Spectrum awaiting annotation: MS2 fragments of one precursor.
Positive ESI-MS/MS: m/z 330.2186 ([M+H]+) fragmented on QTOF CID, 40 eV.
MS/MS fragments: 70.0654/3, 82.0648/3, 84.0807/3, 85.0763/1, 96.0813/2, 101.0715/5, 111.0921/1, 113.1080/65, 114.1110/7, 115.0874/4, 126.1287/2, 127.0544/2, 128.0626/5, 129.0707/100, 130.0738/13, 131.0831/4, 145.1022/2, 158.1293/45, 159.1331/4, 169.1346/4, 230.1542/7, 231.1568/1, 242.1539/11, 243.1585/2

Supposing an [M+H]+ ion, M works out to 330.2186 - 1.0073 = 329.2113 Da.
Exam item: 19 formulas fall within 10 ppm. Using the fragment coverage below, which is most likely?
C16H28FN3O3 -0.4 ppm, 48%
C19H27N3O2 +3.0 ppm, 81%
C9H25F2N9O2 +4.2 ppm, 77%
C12H24FN9O +7.7 ppm, 55%
The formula C19H27N3O2 best accounts for the observed fragments, at +3.0 ppm and RDBE 8.
The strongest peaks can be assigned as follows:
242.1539 C16H20NO+, loss of C3H8N2O
230.1542 C15H20NO+, loss of C4H8N2O
158.1293 C7H16N3O+, loss of C12H12O
129.0707 C10H9+, loss of C9H19N3O2
113.1080 C6H13N2+, loss of C13H15NO2
Likely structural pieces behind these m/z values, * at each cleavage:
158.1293 *N1CCCN(CC(N)=O)CC1
129.0707 *C1CCc2ccccc2C1
113.1080 *CN1CCCN(*)CC1
Spectrum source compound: NC(=O)CN1CCCN(C(=O)CC2CCc3ccccc3C2)CC1, C19H27N3O2.
